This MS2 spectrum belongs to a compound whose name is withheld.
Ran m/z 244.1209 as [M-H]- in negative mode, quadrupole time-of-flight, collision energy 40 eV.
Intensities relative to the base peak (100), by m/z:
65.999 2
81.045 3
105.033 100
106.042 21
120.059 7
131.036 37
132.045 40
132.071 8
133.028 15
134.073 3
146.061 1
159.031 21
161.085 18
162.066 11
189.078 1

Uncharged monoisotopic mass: 245.1277
MolecularFormula: C12H15N5O
Structural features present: amide; pyrazole
Best-matching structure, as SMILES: CCn1cc(-c2n[nH]cc2C(=O)NC2CC2)cn1
